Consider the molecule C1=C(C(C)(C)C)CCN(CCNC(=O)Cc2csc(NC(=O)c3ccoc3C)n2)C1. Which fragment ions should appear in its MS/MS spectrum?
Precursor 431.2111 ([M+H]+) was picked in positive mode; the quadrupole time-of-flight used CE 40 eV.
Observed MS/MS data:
above 30% of base peak: 109.029,249.033,292.075
5-30%: 304.077,321.103
below 5%: 166.160,183.186,184.055,221.039,274.065,303.091,431.212
Ion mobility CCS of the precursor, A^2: 216.6
